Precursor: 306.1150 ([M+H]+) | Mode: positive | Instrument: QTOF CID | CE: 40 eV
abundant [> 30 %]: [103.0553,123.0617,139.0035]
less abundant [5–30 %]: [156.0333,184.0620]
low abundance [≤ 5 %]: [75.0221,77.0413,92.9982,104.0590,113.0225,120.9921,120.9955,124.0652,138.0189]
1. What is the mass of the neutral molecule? 305.1063
2. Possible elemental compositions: C9H13F6N5 (+0.7 ppm), C14H13F2N5O (-3.6 ppm), C8H21ClFN5O2S (-3.7 ppm), C16H16FNO4 (+4.5 ppm), C19H15NO3 (+8.3 ppm); 37 CHNOPSFCl formulas within 10 ppm
3. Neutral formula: C16H16FNO4
4. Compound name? 5-{ethyl[1-(4-fluorophenyl)ethyl]carbamoyl}furan-3-carboxylic acid
5. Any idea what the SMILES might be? c1cc(C(C)N(CC)C(=O)c2cc(C(=O)O)co2)ccc1F
